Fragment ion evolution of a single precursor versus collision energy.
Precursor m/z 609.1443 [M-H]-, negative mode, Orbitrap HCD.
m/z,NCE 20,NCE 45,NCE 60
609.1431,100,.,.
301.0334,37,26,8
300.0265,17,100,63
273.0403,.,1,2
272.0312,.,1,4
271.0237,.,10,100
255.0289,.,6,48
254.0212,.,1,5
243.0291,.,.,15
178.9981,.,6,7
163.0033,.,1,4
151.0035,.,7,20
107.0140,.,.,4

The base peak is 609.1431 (C27H29O16-) when the collision energy is low and 271.0237 (C14H7O6-) when it is high.
Question: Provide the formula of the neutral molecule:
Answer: C27H30O16
Question: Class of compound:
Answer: Flavonoids / Flavonoid glycosides
Question: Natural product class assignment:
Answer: Shikimates and Phenylpropanoids / Flavonoids / Flavonols
Question: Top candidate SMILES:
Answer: CC1OC(OCC2OC(Oc3c(-c4ccc(O)c(O)c4)oc4cc(O)cc(O)c4c3=O)C(O)C(O)C2O)C(O)C(O)C1O
Question: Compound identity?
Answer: RUTIN
